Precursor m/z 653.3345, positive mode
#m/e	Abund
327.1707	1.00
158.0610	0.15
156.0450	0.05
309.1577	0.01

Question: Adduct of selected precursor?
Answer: [2M+H]+
Question: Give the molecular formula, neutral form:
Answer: C19H22N2O3
Question: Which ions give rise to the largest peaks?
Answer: 327.1707 C19H23N2O3+; 158.0610 C10H8NO+; 156.0450 C10H6NO+
Question: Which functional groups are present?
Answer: amide; alcohol; benzene ring; pyridine; piperidine
Question: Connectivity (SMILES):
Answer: O=C(c1cccc2ncccc12)N1CCC(O)C2(CCOCC2)C1
Question: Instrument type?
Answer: Bruker timsTOF Pro 2
Question: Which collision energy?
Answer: stepped 20/40/60 eV
Question: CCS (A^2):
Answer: 246.5
